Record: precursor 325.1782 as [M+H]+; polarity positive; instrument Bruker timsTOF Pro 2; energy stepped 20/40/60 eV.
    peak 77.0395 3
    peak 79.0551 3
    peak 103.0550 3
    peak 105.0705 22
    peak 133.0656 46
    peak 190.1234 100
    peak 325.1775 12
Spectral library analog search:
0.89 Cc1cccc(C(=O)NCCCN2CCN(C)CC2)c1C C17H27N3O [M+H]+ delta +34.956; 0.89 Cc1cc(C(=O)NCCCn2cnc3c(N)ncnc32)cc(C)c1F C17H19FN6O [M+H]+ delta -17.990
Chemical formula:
C17H20N6O
List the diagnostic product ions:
77.0395 = phenyl
Total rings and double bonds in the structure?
11
Detected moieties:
amide; benzene ring; imidazole; pyrimidine
Can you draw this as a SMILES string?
Cc1ccc(C(=O)N(C)CCn2cnc3c(N)ncnc32)cc1C
